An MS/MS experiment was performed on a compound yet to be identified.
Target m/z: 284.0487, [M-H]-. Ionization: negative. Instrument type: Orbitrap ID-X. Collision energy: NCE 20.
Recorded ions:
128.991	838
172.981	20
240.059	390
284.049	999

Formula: C13H13ClFNO3
Smiles: C1CN(C(=O)c2ccc(Cl)cc2F)CC1(C)C(=O)O
